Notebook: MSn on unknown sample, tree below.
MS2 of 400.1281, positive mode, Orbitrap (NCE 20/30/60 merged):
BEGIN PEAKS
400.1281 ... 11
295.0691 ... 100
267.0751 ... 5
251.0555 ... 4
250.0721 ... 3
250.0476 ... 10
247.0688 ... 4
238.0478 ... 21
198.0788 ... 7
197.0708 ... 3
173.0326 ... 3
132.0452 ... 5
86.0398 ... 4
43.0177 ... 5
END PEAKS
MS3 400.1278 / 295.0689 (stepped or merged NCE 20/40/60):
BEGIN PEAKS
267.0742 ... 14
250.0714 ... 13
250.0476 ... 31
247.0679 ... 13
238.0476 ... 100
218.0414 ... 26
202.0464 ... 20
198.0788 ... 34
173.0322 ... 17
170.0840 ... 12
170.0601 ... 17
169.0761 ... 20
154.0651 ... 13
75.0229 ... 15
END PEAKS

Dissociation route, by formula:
C18H18F4N3O3+, minus C4H8FNO gives C14H10F3N2O2+
{"adduct": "[M+H]+", "formula": "C18H17F4N3O3", "smiles": "NCc1cc(Oc2cccc(C(=O)N3CC(O)C(F)C3)c2)nc(C(F)(F)F)c1"}
